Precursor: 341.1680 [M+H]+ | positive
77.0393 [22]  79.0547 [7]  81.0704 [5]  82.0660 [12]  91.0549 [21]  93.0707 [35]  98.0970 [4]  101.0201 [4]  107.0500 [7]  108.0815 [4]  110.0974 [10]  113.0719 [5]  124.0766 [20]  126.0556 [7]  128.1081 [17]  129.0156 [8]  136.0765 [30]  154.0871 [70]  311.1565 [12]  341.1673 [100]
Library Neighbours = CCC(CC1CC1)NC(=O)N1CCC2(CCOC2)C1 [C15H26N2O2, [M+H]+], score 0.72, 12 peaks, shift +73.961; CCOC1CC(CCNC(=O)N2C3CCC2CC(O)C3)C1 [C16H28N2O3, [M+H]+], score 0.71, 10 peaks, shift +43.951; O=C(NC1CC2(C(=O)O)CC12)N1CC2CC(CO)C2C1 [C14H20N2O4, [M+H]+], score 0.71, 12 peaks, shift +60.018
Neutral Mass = 340.1598
Formula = C17H22F2N2O3
Precursor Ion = C17H23F2N2O3+
Fragments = 311.1565 C16H21F2N2O2+, 129.0156 C6H3F2O+, 128.1081 C7H14NO+, 113.0719 C5H9N2O+, 110.0974 C7H12N+, 82.0660 C5H8N+, 81.0704 C6H9+, 79.0547 C6H7+
Smiles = CC(COc1ccc(F)cc1F)NC(=O)N1CCC2(CCO2)CC1
Instrument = Bruker timsTOF Pro 2
Collision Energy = 20/40/60 eV combined
Ccs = 180.4
